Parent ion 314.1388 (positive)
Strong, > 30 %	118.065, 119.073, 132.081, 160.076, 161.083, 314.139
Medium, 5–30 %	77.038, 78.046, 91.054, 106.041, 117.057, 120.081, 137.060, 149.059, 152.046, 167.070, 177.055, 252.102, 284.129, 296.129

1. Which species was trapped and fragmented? [M+H]+
2. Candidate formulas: C9H21FN5O4P (0.0 ppm), C18H19NO4 (+0.4 ppm), C11H25ClN3O3P (-2.2 ppm), C15H20FNO5 (-3.3 ppm), C11H16F5N5 (-3.4 ppm); 18 CHNOPSFCl formulas within 5 ppm
3. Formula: C18H19NO4
4. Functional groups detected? amide, alcohol, methoxy, benzene ring
5. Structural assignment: COc1cc(CO)ccc1OCC(=O)N1CCc2ccccc21
6. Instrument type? Orbitrap ID-X, MSn scans merged into one pseudo-MS2
7. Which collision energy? NCE 15/20/30/40/60 merged
